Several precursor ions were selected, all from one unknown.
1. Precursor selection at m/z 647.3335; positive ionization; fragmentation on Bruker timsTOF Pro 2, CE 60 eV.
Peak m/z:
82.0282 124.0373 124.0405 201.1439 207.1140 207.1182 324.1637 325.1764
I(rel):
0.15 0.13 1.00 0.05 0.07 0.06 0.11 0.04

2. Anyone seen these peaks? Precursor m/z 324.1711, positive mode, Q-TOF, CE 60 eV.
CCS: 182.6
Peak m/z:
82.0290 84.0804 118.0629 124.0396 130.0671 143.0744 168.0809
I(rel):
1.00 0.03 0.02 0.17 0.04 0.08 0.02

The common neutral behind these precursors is 323.1631 from 647.3335 as [2M+H]+; 323.1638 from 324.1711 as [M+H]+.
Molecular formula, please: C19H21N3O2
MS2 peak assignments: from the [M+H]+ precursor, 143.0744 C10H9N+, 130.0671 C9H8N+, 124.0396 C6H6NO2+, 82.0290 C4H4NO+
Proposed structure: Cc1noc(C)c1C(=O)N1CCC(c2c[nH]c3ccccc23)CC1
